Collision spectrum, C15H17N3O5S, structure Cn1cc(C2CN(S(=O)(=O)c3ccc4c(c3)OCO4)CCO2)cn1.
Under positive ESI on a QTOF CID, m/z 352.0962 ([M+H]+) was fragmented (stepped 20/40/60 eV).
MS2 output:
83.061(0.12)[C4H7N2+] 95.061(0.12)[C5H7N2+] 107.061(0.13)[C6H7N2+] 109.076(0.17)[C6H9N2+] 111.055(0.10)[C5H7N2O+] 121.029(0.46)[C7H5O2+] 125.071(0.06)[C6H9N2O+] 136.087(0.50)[C7H10N3+]
137.024(0.15) 150.103(0.09)[C8H12N3+] 166.098(0.12)[C8H12N3O+] 167.106(1.00) 184.991(0.15)[C7H5O4S+] 228.033(0.13)[C9H10NO4S+] 270.043(0.05)[C11H12NO5S+] 352.097(0.48)[C15H18N3O5S+]
Collision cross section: 180.4
